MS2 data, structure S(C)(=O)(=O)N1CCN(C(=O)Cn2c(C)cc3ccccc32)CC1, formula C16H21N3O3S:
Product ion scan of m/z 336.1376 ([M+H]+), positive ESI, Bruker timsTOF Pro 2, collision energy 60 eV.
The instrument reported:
m/e	rel. int.
91.0546	0.05
115.0548	0.10
117.0704	0.07
127.0544	0.07
128.0518	0.09
130.0655	0.13
143.0736	0.25
144.0811	1.00
Collision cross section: 170.3
